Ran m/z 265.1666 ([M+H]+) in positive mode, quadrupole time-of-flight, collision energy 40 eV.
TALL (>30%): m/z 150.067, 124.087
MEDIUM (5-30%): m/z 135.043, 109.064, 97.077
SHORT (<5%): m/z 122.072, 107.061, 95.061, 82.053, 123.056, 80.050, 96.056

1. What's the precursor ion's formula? C13H21N4O2+
2. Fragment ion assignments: 150.067 C7H8N3O+; 124.087 C6H10N3+; 109.064 C7H9O+
3. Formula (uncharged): C13H20N4O2
4. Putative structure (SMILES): C(C)c1ncc(NC(=O)NC2CCOC2(C)C)cn1
5. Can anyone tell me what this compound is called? 3-(2,2-dimethyloxolan-3-yl)-1-(2-ethylpyrimidin-5-yl)urea
